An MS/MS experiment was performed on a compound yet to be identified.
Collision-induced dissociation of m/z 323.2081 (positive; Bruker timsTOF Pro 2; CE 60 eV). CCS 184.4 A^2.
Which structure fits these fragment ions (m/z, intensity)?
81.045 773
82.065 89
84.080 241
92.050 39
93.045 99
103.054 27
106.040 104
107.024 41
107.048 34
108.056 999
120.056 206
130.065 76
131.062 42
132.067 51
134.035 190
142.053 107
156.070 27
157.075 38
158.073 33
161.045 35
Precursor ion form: [M+H]+. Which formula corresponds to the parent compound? C16H26N4O3. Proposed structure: COCCC(C)(O)CNC(=O)Nc1cc(C#N)cn1C(C)(C)C.
